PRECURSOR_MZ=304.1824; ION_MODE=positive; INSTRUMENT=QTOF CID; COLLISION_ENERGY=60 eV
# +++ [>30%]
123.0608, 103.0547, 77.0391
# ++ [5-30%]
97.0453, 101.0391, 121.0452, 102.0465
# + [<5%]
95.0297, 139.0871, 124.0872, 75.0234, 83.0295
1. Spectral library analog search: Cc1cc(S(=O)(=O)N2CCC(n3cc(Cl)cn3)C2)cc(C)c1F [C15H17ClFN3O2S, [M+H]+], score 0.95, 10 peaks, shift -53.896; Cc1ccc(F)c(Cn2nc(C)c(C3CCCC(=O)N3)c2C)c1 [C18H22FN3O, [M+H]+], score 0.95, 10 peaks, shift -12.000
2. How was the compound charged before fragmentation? [M+H]+
3. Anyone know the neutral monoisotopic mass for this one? 303.1747
4. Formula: C17H22FN3O
5. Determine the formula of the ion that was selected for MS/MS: C17H23FN3O+
6. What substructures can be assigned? tertiary amine; benzene ring; piperidine; aryl fluoride
7. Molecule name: (2S,3S)-1-[(5-fluoro-2-methylphenyl)methyl]-2-methyl-3-(5-methyl-1,3,4-oxadiazol-2-yl)piperidine
8. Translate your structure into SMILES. C1(C)C(c2nnc(C)o2)CCCN1Cc1cc(F)ccc1C
